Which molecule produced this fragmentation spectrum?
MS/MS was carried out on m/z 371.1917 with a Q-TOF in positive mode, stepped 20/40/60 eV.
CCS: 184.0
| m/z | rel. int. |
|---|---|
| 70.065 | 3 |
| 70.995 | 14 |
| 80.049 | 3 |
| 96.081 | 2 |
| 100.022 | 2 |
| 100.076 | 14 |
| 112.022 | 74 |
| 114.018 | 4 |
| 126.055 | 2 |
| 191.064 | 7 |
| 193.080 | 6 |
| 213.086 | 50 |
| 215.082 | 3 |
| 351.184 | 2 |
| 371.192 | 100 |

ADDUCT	[M+H]+
FORMULA	C17H27FN4O2S
SMILES	C1C(F)CN(Cc2csc(C)n2)C1CN(C)C(=O)C1CN(C)CCO1
